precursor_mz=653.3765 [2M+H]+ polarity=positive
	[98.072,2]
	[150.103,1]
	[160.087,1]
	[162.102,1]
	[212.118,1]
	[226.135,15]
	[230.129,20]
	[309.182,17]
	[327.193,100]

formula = C17H22N6O
precursor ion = C34H45N12O2+
fragments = 327.193 C17H23N6O+; 309.182 C17H21N6+; 230.129 C13H16N3O+
smiles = Cc1cc(C)c(C#N)c(N2CCCC(O)(Cc3nncn3C)C2)n1
name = 2-{3-hydroxy-3-[(4-methyl-4H-1,2,4-triazol-3-yl)methyl]piperidin-1-yl}-4,6-dimethylpyridine-3-carbonitrile
instrument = Bruker timsTOF Pro 2
collision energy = stepped 20/40/60 eV
ccs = 240.8
